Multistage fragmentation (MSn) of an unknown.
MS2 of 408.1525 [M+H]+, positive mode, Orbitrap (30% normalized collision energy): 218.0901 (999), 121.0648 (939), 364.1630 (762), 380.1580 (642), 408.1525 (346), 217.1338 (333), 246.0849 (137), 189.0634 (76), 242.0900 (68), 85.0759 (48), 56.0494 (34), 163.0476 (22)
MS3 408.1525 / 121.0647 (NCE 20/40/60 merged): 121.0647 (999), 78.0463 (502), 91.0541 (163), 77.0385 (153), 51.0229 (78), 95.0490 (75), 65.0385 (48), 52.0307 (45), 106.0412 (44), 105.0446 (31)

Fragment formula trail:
C20H21F3N3O3+, minus C12H12F3N3O2 gives C8H9O+
What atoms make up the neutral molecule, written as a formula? C20H20F3N3O3
Any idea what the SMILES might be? N1(C(=O)CCc2ccc(OC)cc2)CCN(c2ccnc(C(F)(F)F)c2)C(=O)C1
